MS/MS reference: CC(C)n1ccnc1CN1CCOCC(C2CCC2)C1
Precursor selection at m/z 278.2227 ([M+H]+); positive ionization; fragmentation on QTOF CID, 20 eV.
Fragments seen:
large, over 30%: 123.092 [C7H11N2+] / 168.139 [C10H18NO+] / 278.223 [C16H28N3O+]
medium, 5 to 30%: 81.045 [C4H5N2+]
small, up to 5%: 72.081 [C4H10N+]
